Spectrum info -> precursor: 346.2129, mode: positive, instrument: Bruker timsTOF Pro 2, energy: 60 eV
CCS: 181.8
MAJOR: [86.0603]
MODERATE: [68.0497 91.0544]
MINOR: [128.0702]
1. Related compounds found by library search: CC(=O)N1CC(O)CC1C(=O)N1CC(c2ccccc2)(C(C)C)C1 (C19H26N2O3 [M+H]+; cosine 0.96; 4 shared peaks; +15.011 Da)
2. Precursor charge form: [M+H]+
3. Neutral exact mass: 345.2052
4. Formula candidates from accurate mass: C10H29FN7O3P (+0.8 ppm), C19H27N3O3 (+1.1 ppm), C9H25F2N9O3 (+2.3 ppm), C9H28FN9O2S (-4.2 ppm), C19H27F4N (-6.8 ppm); 26 CHNOPSFCl formulas within 10 ppm
5. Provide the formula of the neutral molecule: C19H27N3O3
6. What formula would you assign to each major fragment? 91.0544 C7H7+, 86.0603 C4H8NO+, 68.0497 C4H6N+
7. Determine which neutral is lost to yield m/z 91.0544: C12H21N3O3
8. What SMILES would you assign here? CC(=O)N1CC(O)CC1C(=O)N1CCN(Cc2ccccc2)CC1C
